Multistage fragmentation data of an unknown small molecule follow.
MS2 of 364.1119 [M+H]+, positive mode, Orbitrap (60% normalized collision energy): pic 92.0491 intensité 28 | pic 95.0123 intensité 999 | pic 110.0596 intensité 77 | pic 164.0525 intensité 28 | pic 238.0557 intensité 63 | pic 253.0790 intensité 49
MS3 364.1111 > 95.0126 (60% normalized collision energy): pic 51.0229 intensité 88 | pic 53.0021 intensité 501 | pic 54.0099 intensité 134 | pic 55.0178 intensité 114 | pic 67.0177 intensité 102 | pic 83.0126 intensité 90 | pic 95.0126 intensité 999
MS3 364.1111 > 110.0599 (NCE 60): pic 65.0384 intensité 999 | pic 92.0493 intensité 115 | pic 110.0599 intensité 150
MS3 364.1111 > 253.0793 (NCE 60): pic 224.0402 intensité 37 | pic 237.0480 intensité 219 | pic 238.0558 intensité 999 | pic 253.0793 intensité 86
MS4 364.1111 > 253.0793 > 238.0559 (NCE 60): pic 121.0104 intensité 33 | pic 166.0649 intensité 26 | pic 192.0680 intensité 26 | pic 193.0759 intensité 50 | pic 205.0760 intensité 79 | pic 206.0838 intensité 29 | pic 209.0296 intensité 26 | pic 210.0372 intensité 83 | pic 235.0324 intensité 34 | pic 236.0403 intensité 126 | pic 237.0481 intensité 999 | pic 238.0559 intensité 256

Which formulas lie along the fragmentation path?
C20H18N3O2S+ -(C15H15N3S)-> C5H3O2+
C20H18N3O2S+ -(C5H5NO2)-> C15H13N2S+ -(CH3)-> C14H10N2S+
Formula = C20H17N3O2S
Smiles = CCc1ccc2nc(N(Cc3ccccn3)C(=O)c3ccco3)sc2c1
